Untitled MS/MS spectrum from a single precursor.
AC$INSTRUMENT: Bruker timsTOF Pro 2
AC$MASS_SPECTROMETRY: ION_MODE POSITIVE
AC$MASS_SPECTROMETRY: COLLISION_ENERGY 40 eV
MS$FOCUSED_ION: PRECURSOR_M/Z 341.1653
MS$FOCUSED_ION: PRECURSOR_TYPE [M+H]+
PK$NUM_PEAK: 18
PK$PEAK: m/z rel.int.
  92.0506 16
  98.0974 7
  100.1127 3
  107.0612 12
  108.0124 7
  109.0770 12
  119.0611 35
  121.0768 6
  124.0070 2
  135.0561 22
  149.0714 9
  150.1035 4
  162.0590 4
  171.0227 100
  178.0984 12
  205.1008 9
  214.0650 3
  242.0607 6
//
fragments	205.1008 C8H17N2O2S+; 178.0984 C9H12N3O+; 149.0714 C8H9N2O+; 135.0561 C7H7N2O+; 119.0611 C7H7N2+; 109.0770 C6H9N2+; 107.0612 C6H7N2+; 92.0506 C6H6N+
formula	C15H24N4O3S
rdbe	6
groups	amide; sulfonamide; pyridine; piperidine
smiles	Cc1ccc(NC(=O)CN(C)S(=O)(=O)N2CCCCC2C)nc1
name	2-{methyl[(2-methylpiperidin-1-yl)sulfonyl]amino}-N-(5-methylpyridin-2-yl)acetamide
